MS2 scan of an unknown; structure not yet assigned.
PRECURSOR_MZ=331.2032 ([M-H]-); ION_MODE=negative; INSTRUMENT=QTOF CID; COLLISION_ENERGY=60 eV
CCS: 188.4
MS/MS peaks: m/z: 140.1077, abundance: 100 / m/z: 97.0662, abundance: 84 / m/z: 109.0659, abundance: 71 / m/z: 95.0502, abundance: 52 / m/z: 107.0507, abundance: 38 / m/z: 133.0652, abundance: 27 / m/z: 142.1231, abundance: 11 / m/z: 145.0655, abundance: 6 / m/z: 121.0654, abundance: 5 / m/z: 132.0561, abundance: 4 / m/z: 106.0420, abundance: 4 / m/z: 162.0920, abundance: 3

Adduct [M-H]- -> M = 331.2032 + 1.0073 = 332.2105 Da
Elemental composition C19H28N2O3 (+1.5 ppm, RDBE 7), picked from 18 formulas within 10 ppm.
The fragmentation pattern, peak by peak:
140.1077 C8H14NO-, loss of C11H13NO2
109.0659 C7H9O-, loss of C12H18N2O2
107.0507 C7H7O-, loss of C12H20N2O2
97.0662 C6H9O-, loss of C13H18N2O2
95.0502 C6H7O-, loss of C13H20N2O2
Assign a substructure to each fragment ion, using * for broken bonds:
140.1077 *N(C)CC1CCCCC1O
109.0659 *Oc1c(*)cccc1C
107.0507 *Oc1c(*)cccc1C
97.0662 *C1CCCCC1O
Hence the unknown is Cc1cccc2c1OCC(NC(=O)N(C)CC1CCCCC1O)C2, corresponding to C19H28N2O3.
